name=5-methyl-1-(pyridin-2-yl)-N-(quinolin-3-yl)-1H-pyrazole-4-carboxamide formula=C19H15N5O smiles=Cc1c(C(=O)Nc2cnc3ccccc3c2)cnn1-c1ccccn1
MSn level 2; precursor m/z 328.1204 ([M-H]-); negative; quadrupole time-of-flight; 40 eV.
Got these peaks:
dominant [over 30%]: 143.062 [C9H7N2-] / 93.046 [C5H5N2-]
intermediate [5 to 30%]: 116.051 / 158.072 [C9H8N3-]
minor [up to 5%]: 117.047 / 64.019 [C4H2N-]
CCS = 183.8
